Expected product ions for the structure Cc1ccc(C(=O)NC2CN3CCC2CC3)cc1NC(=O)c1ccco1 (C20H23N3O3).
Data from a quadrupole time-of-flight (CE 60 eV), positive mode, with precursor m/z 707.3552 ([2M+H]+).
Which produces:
110.0974 (8, C7H12N+), 228.0662 (9, C13H10NO3+), 354.1818 (100, C20H24N3O3+)
